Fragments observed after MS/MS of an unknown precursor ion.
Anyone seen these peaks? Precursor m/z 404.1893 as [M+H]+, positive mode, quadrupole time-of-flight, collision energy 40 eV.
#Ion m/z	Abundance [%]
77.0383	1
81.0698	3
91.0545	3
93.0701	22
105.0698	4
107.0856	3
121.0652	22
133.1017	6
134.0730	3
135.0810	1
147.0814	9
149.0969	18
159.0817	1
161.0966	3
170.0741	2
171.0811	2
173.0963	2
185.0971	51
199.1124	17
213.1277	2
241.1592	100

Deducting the [M+H]+ adduct from the precursor gives 404.1893 - 1.0073 = 403.1820 Da.
93 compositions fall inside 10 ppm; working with C22H29NO4S (+0.7 ppm; RDBE 9).
Breaking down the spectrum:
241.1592 C17H21O+, loss of C5H9NO3S
199.1124 C14H15O+, loss of C8H15NO3S
185.0971 C13H13O+, loss of C9H17NO3S
149.0969 C10H13O+, loss of C12H17NO3S
147.0814 C10H11O+, loss of C12H19NO3S
121.0652 C8H9O+, loss of C14H21NO3S
93.0701 C7H9+, loss of C15H21NO4S
Substructure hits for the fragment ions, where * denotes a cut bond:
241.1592 *C12CC3CC(C1)CC(c1ccc(OC)cc1)(C3)C2
The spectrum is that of N-(1,1-dioxo-1lambda6-thiolan-3-yl)-3-(4-methoxyphenyl)adamantane-1-carboxamide, C22H29NO4S, SMILES COc1ccc(C23CC4CC(CC(C(=O)NC5CCS(=O)(=O)C5)(C4)C2)C3)cc1.
